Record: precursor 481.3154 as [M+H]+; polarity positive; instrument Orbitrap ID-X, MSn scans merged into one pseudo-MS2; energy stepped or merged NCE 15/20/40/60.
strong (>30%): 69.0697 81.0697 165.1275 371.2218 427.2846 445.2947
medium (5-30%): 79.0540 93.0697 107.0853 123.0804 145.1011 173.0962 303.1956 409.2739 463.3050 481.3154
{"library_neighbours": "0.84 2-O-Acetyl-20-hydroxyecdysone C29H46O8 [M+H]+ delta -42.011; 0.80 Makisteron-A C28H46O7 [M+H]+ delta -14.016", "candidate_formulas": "C22H45ClN4O5 (+0.6 ppm), C27H44O7 (-1.2 ppm), C16H40F4N10S (-2.7 ppm), C24H45FO8 (-3.6 ppm); 41 CHNOPSFCl formulas within 5 ppm", "formula": "C27H44O7", "rdbe": "6", "class": "Lipids and lipid-like molecules > Steroids and steroid derivatives > Bile acids, alcohols and derivatives", "smiles": "C12CC(O)C(O)CC1(C)C1CCC3(C)C(C(C)(O)C(O)CCC(C)(C)O)CCC3(O)C1=CC2=O", "name": "20-HYDROXYECDYSONE", "reported_from": "Rhaponticum carthamoides, Ajuga reptans, Rhaponticum integrifolium and others"}
